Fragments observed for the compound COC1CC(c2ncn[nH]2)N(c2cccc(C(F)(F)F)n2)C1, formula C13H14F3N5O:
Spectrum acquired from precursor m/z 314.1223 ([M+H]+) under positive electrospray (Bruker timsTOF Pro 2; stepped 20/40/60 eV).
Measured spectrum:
- 120.0561/34 C6H6N3+
- 143.0607/30 C9H7N2+
- 187.0482/36 C8H6F3N2+
- 193.0576/59 C10H7F2N2+
- 213.0640/100 C10H8F3N2+
- 219.0745/23 C9H10F3N2O+
- 245.0905/93 C11H12F3N2O+
- 314.1230/85 C13H15F3N5O+
Ion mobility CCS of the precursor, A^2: 162.6
